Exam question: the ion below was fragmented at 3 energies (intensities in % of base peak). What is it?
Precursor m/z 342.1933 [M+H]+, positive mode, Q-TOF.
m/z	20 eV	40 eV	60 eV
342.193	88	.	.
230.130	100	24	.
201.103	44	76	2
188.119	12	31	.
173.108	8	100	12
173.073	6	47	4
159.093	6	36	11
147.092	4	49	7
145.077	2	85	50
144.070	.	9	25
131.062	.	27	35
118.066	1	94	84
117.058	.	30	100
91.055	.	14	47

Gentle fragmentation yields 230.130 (C13H16N3O+) as the main ion, while stronger fragmentation makes 117.058 (C8H7N+) the main ion.
Question: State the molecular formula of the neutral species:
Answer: C18H23N5O2
Question: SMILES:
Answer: CC(C)c1noc(CNC2CC(=O)N(C3CC3)C2c2cccnc2)n1
Question: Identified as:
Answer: (4R,5S)-1-cyclopropyl-4-({[3-(propan-2-yl)-1,2,4-oxadiazol-5-yl]methyl}amino)-5-(pyridin-3-yl)pyrrolidin-2-one
